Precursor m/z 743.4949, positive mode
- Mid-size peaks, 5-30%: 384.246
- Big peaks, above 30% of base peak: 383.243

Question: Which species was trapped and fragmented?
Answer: [2M+Na]+
Question: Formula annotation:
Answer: C20H32N4O2
Question: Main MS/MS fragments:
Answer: 383.243 C20H32N4NaO2+
Question: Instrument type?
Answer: Bruker timsTOF Pro 2
Question: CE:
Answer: 20/40/60 eV combined
Question: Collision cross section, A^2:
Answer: 287.4
